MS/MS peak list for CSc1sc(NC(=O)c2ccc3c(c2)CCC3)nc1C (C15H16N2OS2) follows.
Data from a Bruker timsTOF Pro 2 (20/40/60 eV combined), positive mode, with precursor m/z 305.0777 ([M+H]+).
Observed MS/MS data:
91.0545 (14, C7H7+), 115.0547 (30, C9H7+), 117.0703 (32, C9H9+), 145.0654 (100, C10H9O+), 305.0784 (20, C15H17N2OS2+)
